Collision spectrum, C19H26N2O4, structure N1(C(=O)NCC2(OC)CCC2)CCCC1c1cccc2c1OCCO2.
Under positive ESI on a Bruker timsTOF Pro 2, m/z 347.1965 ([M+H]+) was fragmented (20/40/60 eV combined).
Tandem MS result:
high [30-100%]: m/z 149.0607	163.0398	189.0918	232.0975	315.1707	347.1968
mid [5-30%]: m/z 117.0706	174.0687
